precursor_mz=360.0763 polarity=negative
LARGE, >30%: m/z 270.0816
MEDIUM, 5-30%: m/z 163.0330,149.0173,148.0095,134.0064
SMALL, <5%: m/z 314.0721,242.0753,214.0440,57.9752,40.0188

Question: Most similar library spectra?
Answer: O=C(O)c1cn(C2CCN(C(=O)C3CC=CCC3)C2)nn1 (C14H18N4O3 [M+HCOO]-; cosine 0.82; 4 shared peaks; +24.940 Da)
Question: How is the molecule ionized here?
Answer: [M+HCOO]-
Question: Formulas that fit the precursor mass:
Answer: C13H15ClFN3O3 (-1.6 ppm), C14H13N5O2S (-2.9 ppm), C12H7F2N9 (-3.7 ppm), C14H10F5N3 (-4.4 ppm); 28 CHNOPSFCl formulas within 5 ppm
Question: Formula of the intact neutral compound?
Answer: C14H13N5O2S
Question: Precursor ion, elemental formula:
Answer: C15H14N5O4S-
Question: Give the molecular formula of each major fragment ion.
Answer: 270.0816 C13H12N5S-, 163.0330 C8H7N2S-, 149.0173 C7H5N2S-, 148.0095 C7H4N2S-, 134.0064 C7H4NS-
Question: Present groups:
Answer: carboxylic acid; benzene ring; pyrrolidine; thiazole
Question: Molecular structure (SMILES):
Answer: O=C(O)c1cn(C2CCN(c3nc4ccccc4s3)C2)nn1
Question: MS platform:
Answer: Orbitrap ID-X
Question: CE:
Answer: stepped or merged NCE 15/20/60
